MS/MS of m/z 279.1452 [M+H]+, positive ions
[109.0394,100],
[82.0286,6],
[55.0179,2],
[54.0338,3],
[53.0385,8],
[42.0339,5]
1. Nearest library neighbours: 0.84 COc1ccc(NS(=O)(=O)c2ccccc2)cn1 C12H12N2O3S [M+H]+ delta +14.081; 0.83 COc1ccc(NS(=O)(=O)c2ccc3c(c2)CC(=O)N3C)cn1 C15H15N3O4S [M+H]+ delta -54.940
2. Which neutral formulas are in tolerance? C13H18N4O3 (+0.1 ppm), C11H20F2N4S (+0.9 ppm), C13H26O2S2 (+1.8 ppm), C8H19ClN8O (+3.2 ppm); 7 CHNOPSFCl formulas within 5 ppm
3. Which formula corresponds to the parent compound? C13H18N4O3
4. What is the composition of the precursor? C13H19N4O3+
5. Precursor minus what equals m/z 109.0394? C8H14N2O2
6. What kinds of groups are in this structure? amide; imide; pyrazole
7. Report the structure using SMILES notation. n1(C)cc(C(=O)N(CCC)C2CC(=O)N(C)C2=O)cn1
8. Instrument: Orbitrap ID-X, MSn scans merged into one pseudo-MS2
9. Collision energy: NCE 15/20/40/60 merged
